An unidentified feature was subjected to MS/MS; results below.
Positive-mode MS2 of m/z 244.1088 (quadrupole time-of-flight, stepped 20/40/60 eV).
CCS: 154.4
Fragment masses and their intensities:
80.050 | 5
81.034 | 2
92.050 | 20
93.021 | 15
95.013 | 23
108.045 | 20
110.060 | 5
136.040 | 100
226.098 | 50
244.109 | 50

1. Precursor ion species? [M+H]+
2. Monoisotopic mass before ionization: 243.1008
3. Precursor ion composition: C13H14N3O2+
4. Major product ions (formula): 226.098 C13H12N3O+; 136.040 C7H6NO2+; 110.060 C6H8NO+; 108.045 C6H6NO+; 93.021 C5H3NO+; 92.050 C6H6N+; 80.050 C5H6N+
5. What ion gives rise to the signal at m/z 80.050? C5H6N+
6. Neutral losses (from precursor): H2O (water) to 226.098
7. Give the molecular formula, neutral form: C13H13N3O2
8. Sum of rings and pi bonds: 9
9. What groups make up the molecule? amide; methoxy; pyridine
10. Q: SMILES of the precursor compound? COc1ccc(C(=O)Nc2cccc(C)n2)cn1
11. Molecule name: 6-methoxy-N-(6-methylpyridin-2-yl)pyridine-3-carboxamide
